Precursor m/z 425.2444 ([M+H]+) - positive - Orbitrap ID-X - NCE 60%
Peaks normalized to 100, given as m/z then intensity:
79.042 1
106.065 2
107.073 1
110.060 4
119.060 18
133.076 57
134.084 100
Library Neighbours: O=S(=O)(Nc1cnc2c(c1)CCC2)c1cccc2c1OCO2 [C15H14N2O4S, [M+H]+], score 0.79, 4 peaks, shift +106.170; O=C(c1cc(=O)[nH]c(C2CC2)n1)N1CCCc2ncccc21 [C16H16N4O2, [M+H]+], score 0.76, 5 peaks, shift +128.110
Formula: C26H28N6
Smiles: c1ccc(CN(CCN(Cc2ccccn2)Cc2ccccn2)Cc2ccccn2)nc1
Name: TPEN
